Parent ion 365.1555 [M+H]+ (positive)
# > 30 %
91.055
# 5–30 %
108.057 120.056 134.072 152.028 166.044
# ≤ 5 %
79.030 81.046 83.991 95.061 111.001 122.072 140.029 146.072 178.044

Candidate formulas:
C19H20N6S (+3.3 ppm), C21H18F2N4 (-4.7 ppm), C11H24N8O2S2 (+5.1 ppm), C21H20F4O (+8.8 ppm); 87 CHNOPSFCl formulas within 10 ppm
Molecular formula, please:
C19H20N6S
Can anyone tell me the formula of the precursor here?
C19H21N6S+
Which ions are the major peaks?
166.044 C7H8N3S+; 152.028 C6H6N3S+; 146.072 C8H8N3+; 140.029 C5H6N3S+; 134.072 C7H8N3+; 120.056 C6H6N3+; 108.057 C5H6N3+; 91.055 C7H7+
Predicted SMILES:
c1ccc(CSc2cncc(N3CCN(c4cnccn4)CC3)n2)cc1
MS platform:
Bruker timsTOF Pro 2
Energy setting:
60 eV
Collision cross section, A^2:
174.9
